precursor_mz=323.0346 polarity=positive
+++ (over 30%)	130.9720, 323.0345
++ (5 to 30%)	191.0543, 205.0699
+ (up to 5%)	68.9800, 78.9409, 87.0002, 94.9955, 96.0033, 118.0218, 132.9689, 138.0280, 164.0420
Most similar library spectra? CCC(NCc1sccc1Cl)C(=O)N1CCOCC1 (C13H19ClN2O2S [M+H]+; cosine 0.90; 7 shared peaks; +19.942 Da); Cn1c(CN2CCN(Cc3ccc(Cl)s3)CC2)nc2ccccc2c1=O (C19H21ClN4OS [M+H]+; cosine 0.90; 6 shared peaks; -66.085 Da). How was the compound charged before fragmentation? [M+H]+. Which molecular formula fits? C11H10ClF3N4S. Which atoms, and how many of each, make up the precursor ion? C11H11ClF3N4S+. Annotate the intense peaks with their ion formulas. 205.0699 C7H8F3N4+, 191.0543 C6H6F3N4+, 130.9720 C5H4ClS+. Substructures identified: tertiary amine, thiophene, trifluoromethyl, aryl chloride. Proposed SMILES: FC(F)(F)c1nnc2n1CCN(Cc1cc(Cl)cs1)C2. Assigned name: 7-[(4-chlorothiophen-2-yl)methyl]-3-(trifluoromethyl)-5H,6H,7H,8H-[1,2,4]triazolo[4,3-a]pyrazine. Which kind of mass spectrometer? Bruker timsTOF Pro 2. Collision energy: stepped 20/40/60 eV. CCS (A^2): 167.5.
